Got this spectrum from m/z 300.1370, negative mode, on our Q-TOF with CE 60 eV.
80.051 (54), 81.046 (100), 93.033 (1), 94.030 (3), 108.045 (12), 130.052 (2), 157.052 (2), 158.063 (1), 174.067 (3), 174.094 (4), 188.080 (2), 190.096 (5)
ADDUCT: [M-H]-
CANDIDATE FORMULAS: C10H21F2N3O5 (-2.2 ppm), C11H25FNO5P (-3.9 ppm), C16H19N3O3 (+5.4 ppm), C13H23N3O3S (-5.8 ppm); 30 CHNOPSFCl formulas within 10 ppm
FORMULA: C16H19N3O3
SMILES: Cn1ncc(C(=O)O)c1C(=O)N1CC2C3C=CC(C3)C2(C)C1
